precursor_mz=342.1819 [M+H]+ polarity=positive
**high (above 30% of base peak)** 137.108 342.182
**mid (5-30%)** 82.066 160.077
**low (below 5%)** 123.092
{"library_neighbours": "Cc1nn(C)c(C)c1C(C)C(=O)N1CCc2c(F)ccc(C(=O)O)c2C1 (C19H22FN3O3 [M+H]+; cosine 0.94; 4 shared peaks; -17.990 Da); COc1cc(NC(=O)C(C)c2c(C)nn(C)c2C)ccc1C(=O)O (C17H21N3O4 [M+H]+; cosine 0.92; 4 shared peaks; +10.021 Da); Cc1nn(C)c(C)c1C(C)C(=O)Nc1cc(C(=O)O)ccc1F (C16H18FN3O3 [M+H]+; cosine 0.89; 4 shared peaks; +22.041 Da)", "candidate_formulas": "C19H23N3O3 (+2.0 ppm), C17H28NO4P (-2.8 ppm), C14H24ClN7O (+4.5 ppm), C13H24N7O2P (+5.0 ppm), C16H27N3O3S (-7.9 ppm); 42 CHNOPSFCl formulas within 10 ppm", "formula": "C19H23N3O3", "fragments": "160.077 C10H10NO+, 137.108 C8H13N2+, 82.066 C5H8N+", "smiles": "Cc1nn(C)c(C)c1C(C)C(=O)N1CCc2cccc(C(=O)O)c2C1", "instrument": "Bruker timsTOF Pro 2", "collision_energy": "20/40/60 eV combined", "ccs": "179.2"}
